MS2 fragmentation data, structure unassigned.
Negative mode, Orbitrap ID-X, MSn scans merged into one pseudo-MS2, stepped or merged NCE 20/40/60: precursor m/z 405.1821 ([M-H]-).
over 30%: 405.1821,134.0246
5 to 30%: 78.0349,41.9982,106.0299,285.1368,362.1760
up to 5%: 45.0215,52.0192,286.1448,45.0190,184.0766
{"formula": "C24H26N2O4", "smiles": "NC(=O)c1cccc(Oc2ccc(NC(=O)C34CC5CC(CC(O)(C5)C3)C4)cc2)c1"}
